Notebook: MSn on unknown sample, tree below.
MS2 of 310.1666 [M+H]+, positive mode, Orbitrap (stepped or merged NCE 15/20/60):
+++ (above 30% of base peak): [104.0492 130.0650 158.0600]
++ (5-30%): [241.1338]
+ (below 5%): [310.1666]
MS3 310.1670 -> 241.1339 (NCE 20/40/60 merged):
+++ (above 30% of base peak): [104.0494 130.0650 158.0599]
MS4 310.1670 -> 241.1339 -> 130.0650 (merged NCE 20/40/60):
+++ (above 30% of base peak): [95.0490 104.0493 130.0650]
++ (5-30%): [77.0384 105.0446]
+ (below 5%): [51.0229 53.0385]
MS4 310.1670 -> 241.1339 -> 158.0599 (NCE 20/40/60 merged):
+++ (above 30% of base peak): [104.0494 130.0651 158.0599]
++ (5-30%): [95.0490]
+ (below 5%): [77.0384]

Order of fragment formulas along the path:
C17H20N5O+ -(C2H3N3)-> C15H17N2O+ -(C6H9NO)-> C9H8N+
C17H20N5O+ -(C2H3N3)-> C15H17N2O+ -(C5H9N)-> C10H8NO+
Give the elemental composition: C17H19N5O. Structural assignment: c1ccc(-c2ncc(CN3CCCC(n4cncn4)C3)o2)cc1.
